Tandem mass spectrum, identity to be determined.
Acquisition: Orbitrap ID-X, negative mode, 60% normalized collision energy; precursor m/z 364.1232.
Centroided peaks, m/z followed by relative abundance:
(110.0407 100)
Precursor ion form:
[M+Cl]-
MONOISOTOPIC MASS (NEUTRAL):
329.1540
Formula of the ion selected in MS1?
C18H20ClFN3O2-
Which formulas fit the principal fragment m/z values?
110.0407 C6H5FN-
Which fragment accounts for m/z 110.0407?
C6H5FN-
What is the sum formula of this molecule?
C18H20FN3O2
Rings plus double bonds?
10
Detected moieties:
methoxy; aniline nitrogen; urea; benzene ring; pyrrolidine; aryl fluoride
Predicted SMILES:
COc1ccccc1N1CCC(NC(=O)Nc2cccc(F)c2)C1
